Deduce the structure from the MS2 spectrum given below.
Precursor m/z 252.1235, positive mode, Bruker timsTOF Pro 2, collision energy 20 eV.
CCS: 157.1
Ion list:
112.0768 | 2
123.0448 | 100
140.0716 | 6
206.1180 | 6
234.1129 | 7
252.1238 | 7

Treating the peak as [M+H]+ leaves a neutral of 252.1235 - 1.0073 = 251.1162 Da.
Mass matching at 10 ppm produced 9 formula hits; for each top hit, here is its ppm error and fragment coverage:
C13H17NO4 +1.9 ppm, 98%
C10H18FNO5 -2.7 ppm, 5%
C11H19F2NOS +2.7 ppm, 6%
C8H18ClN5O2 +5.3 ppm, 11%
C7H18N5O3P +6.0 ppm, 16%
The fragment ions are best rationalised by C13H17NO4 (delta +1.9 ppm, RDBE 6).
Proposed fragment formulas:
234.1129 C13H16NO3+, loss of water (H2O)
206.1180 C12H16NO2+, loss of formic acid (or H2O + CO) (CH2O2)
140.0716 C7H10NO2+, loss of C6H8O2
123.0448 C7H7O2+, loss of C6H11NO2
Formula C13H17NO4 - structure CCc1ccc(C(=O)NC2CCC(C(=O)O)C2)o1.
